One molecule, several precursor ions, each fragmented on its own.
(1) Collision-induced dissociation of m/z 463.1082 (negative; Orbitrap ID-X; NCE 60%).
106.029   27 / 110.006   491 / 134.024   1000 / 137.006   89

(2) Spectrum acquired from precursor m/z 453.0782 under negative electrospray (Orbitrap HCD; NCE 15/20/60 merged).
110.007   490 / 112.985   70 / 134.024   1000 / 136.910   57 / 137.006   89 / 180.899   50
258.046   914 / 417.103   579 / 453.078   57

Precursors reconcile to 418.1100 from 463.1082 as [M+HCOO]-; 418.1088 from 453.0782 as [M+Cl]-.
1. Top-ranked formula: C22H18N4O3S
2. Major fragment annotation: from the [M+Cl]- precursor, 417.103 C22H17N4O3S-; 137.006 C7H5OS-; 134.024 C7H4NO2-; 110.007 C5H4NS-
3. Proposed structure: O=C(CSc1ccncc1)Nc1ccc(OCc2nnc(-c3ccccc3)o2)cc1
4. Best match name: N-{4-[(5-PHENYL-1,3,4-OXADIAZOL-2-YL)METHOXY]PHENYL}-2-(PYRIDIN-4-YLSULFANYL)ACETAMIDE
